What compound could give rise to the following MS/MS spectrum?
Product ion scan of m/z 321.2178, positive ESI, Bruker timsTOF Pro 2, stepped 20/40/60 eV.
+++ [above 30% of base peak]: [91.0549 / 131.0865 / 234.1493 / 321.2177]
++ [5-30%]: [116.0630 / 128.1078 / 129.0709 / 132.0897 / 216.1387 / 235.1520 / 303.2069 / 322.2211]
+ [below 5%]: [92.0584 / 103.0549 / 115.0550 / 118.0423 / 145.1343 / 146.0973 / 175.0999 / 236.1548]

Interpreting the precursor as [M+H]+ gives M = 321.2178 - 1.0073, i.e. 320.2105 Da.
We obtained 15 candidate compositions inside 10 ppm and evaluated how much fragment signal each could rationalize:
C18H28N2O3 +1.7 ppm, 91%
C13H29ClN6O +4.3 ppm, 32%
C12H29N6O2P +4.9 ppm, 41%
C16H25FN6 -6.1 ppm, 55%
C11H25FN8O2 +6.5 ppm, 41%
m/z 234.1493 fits C18H28N2O3 (as C14H20NO2+) and rules out C16H25FN6.
Highest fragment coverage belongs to C18H28N2O3, which deviates by +1.7 ppm and has RDBE 6.
Major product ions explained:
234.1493 C14H20NO2+, loss of morpholine (C4H9NO)
216.1387 C14H18NO+, loss of C4H11NO2
131.0865 C10H11+, loss of C8H18N2O3
129.0709 C10H9+, loss of C8H20N2O3
128.1078 C7H14NO+, loss of C11H15NO2
116.0630 C9H8+, loss of C9H21N2O3
91.0549 C7H7+, loss of C11H22N2O3; benzyl/tropylium
Give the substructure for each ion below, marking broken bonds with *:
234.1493 *C(C)CNC(=O)C(CCCO)c1ccccc1
216.1387 *CCCC(C(=O)NCC(*)C)c1ccccc1
131.0865 *CCCC(*)c1ccccc1
129.0709 *CCCC(*)c1ccccc1
Identified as CC(CNC(=O)C(CCCO)c1ccccc1)N1CCOCC1 (molecular formula C18H28N2O3).
